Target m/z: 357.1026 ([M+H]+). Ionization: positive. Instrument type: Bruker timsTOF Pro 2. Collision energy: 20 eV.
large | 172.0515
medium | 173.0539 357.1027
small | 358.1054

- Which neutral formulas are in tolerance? C12H19F3N4OS2 (+0.2 ppm), C14H14F6N2O2 (-1.8 ppm), C13H15F2N6O2P (-2.5 ppm), C17H16N4O3S (+2.8 ppm), C10H10F6N8 (+5.8 ppm); 114 CHNOPSFCl formulas within 10 ppm
- Give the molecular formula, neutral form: C17H16N4O3S
- Formula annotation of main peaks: 172.0515 C9H6N3O+
- Functional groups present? amide; sulfone; benzene ring
- Which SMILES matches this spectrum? Cc1ccc(S(C)(=O)=O)cc1NC(=O)c1cnn(-c2ccccc2)n1
